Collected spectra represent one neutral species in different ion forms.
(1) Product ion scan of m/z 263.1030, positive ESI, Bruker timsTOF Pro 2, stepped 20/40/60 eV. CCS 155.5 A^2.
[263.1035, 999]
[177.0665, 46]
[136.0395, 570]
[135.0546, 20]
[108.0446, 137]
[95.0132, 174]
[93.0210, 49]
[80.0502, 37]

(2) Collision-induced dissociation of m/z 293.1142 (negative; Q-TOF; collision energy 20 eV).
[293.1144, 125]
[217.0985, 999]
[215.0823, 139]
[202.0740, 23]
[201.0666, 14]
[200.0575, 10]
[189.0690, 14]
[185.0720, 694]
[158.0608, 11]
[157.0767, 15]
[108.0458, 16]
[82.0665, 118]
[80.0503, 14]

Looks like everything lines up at 294.1219 from 263.1030 as [M+H-CH3OH]+; 294.1215 from 293.1142 as [M-H]- neutral.
1. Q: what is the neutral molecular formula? C14H18N2O5
2. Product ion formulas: from the [M+H-CH3OH]+ precursor, 177.0665 C9H9N2O2+, 136.0395 C7H6NO2+, 108.0446 C6H6NO+, 95.0132 C5H3O2+, 93.0210 C5H3NO+
3. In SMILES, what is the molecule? COc1ccc(C(=O)N2CCCC2(COC)C(=O)O)cn1
